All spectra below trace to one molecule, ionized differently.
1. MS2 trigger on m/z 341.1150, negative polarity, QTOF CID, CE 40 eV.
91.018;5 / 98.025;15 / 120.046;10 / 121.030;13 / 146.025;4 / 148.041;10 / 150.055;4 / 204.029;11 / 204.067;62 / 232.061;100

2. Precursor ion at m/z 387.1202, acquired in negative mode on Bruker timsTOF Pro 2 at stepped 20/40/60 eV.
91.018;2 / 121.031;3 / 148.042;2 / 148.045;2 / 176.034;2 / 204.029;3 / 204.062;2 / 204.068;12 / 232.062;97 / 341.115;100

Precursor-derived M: 342.1223 from 341.1150 as [M-H]-; 342.1220 from 387.1202 as [M+HCOO]-.
{"formula": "C18H18N2O5", "fragments": "from the [M-H]- precursor, 232.061 C12H10NO4-, 204.067 C11H10NO3-, 148.041 C8H6NO2-, 121.030 C7H5O2-, 98.025 C4H4NO2-", "smiles": "c12cc(CNC(=O)C3CC(=O)N(Cc4ccco4)C3)ccc1OCO2"}
